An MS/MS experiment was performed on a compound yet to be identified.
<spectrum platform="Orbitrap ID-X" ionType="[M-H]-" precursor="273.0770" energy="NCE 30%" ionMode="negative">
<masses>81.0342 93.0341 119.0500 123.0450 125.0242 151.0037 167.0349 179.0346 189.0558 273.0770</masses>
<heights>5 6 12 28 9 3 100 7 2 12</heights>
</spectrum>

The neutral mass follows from [M-H]- as 273.0770 + 1.0073 = 274.0843 Da.
Formula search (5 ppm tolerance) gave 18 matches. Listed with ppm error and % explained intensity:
C15H14O5 +0.6 ppm, 100%
C13H16F2O2S +1.3 ppm, 100%
C12H15FO6 -3.6 ppm, 99%
C10H15ClN4O3 +3.7 ppm, 100%
C9H15N4O4P +4.3 ppm, 100%
Coverage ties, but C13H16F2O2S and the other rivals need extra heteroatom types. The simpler C15H14O5 is right (+0.6 ppm; RDBE 9).
Subformula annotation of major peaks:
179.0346 C9H7O4-, loss of C6H6O
167.0349 C8H7O4-, loss of C7H6O
125.0242 C6H5O3-, loss of C9H8O2
123.0450 C7H7O2-, loss of C8H6O3
119.0500 C8H7O-, loss of C7H6O4
93.0341 C6H5O-, loss of C9H8O4
81.0342 C5H5O-, loss of C10H8O4
On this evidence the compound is phloretin (C15H14O5), SMILES O=C(CCc1ccc(O)cc1)c1c(O)cc(O)cc1O.
Remember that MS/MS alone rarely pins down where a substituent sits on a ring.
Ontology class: Chalcones and dihydrochalcones
Where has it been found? Vicia faba, Malus pumila, Malus domestica, Punica granatum and 7 more
